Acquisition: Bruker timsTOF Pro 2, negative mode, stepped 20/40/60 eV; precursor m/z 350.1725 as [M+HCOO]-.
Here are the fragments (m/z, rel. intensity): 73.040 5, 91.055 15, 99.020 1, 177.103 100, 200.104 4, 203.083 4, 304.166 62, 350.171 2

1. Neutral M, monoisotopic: 305.1739
2. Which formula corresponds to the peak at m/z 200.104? C8H14N3O3-
3. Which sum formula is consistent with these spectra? C16H23N3O3
4. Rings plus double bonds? 7
5. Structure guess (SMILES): O=C(CNC(=O)NCC1CCCO1)NCCc1ccccc1
